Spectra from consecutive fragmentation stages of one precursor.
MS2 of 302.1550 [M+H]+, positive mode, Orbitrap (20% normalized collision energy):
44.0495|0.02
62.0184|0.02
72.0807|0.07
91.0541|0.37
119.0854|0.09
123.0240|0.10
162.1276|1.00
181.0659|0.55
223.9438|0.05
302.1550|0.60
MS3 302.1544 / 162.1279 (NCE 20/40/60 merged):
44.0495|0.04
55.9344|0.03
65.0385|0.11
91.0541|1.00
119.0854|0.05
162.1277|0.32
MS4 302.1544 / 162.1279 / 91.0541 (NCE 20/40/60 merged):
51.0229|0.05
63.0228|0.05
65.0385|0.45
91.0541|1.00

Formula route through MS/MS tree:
C18H21FNO2+, minus C7H5FO2 gives C11H16N+, minus C4H9N gives C7H7+
1. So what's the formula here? C18H20FNO2
2. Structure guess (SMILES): CC(CN(C)Cc1ccccc1)OC(=O)c1ccc(F)cc1
3. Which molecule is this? 1-[benzyl(methyl)amino]propan-2-yl 4-fluorobenzoate
